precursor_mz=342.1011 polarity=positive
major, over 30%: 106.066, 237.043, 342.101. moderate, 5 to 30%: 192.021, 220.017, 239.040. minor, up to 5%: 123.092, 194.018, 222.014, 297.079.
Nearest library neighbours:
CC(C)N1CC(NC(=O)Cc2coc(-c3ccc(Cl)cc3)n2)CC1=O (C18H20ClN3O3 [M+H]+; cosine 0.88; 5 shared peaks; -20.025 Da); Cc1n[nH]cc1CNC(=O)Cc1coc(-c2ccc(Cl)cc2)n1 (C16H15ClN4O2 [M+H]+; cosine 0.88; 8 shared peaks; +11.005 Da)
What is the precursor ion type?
[M+H]+
What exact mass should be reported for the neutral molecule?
341.0931
Formula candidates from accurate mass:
C18H16ClN3O2 (+2.1 ppm), C13H17Cl2N7 (+4.6 ppm), C14H20N3O3PS (-7.3 ppm), C12H23NO6S2 (-8.4 ppm), C10H17F2N5O4S (-9.1 ppm); 80 CHNOPSFCl formulas within 10 ppm
Identify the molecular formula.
C18H16ClN3O2
Looking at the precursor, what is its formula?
C18H17ClN3O2+
Substructure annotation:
amide, benzene ring, pyridine, aryl chloride
SMILES:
CC(NC(=O)Cc1coc(-c2ccc(Cl)cc2)n1)c1cccnc1
Instrument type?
Bruker timsTOF Pro 2
CE:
20 eV
CCS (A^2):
181.6
